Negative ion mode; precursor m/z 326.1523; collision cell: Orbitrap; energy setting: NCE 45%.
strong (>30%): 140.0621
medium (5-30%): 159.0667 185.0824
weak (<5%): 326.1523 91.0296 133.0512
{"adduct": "[M-H]-", "neutral_mass": "327.1608", "candidate_formulas": "C11H27ClN5O2P (+1.5 ppm), C12H23F2N3O5 (-3.1 ppm), C16H18FN7 (-3.7 ppm), C16H23F2N3S (+4.6 ppm); 18 CHNOPSFCl formulas within 5 ppm", "formula": "C16H18FN7", "fragments": "185.0824 C10H9N4-", "smiles": "CCc1ncnc(N2CCN(c3ncnc4cc[nH]c34)CC2)c1F"}
